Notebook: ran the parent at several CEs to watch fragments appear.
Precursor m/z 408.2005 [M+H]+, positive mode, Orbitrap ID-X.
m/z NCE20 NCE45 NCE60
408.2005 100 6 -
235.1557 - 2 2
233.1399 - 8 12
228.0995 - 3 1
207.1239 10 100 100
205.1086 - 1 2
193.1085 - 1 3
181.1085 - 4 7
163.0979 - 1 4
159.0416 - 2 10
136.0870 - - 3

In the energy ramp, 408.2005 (C20H25F3N5O+) starts as the base peak and 207.1239 (C10H15N4O+) ends as it.
Question: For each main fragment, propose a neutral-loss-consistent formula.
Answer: 233.1399 C12H17N4O+; 207.1239 C10H15N4O+
Question: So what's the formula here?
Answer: C20H24F3N5O
Question: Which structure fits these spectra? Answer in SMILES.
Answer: FC(F)(F)c1cccc(CN2CCN(c3nccc(N4CCOCC4)n3)CC2)c1
